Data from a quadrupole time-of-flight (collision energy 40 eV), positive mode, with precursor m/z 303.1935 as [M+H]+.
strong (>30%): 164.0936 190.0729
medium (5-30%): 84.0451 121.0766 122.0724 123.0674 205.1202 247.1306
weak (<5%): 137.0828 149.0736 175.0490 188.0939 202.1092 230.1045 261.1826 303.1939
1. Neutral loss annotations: C4H8 (butene) to 247.1306
2. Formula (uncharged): C15H22N6O
3. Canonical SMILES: CCc1cc(NC2CC(=O)N(C(C)(C)C)C2)n2ncnc2n1
